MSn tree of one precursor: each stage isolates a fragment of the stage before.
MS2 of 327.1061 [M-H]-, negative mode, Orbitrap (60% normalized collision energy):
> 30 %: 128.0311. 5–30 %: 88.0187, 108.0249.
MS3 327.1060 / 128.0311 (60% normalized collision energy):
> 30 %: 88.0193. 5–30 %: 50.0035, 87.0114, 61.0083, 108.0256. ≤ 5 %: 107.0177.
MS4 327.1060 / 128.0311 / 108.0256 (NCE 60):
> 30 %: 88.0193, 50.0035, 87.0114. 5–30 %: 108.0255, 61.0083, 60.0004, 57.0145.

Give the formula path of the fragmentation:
C17H13F2N4O-, minus C11H9N3O gives C6H4F2N-, minus FH gives C6H3FN-
1. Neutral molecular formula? C17H14F2N4O
2. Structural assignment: Cn1ncc(NC(=O)Nc2ccc(F)cc2F)c1-c1ccccc1
